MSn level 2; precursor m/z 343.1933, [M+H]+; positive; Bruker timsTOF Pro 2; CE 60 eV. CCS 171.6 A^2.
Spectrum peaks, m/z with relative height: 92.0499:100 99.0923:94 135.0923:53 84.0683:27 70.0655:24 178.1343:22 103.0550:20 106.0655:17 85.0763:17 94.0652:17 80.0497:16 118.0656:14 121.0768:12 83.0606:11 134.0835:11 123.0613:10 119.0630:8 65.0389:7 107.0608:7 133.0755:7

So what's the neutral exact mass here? 342.1856
Give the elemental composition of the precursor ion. C19H24FN4O+
Annotated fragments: 178.1343 C10H16N3+, 99.0923 C5H11N2+, 92.0499 C6H6N+, 84.0683 C4H8N2+, 70.0655 C4H8N+
Assigned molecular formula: C19H23FN4O
Double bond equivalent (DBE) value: 10
Notes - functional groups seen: tertiary amine, urea, benzene ring, pyridine, piperazine, aryl fluoride
Compound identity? N-[2-(3-fluorophenyl)ethyl]-4-[(pyridin-2-yl)methyl]piperazine-1-carboxamide
What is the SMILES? O=C(NCCc1cccc(F)c1)N1CCN(Cc2ccccn2)CC1
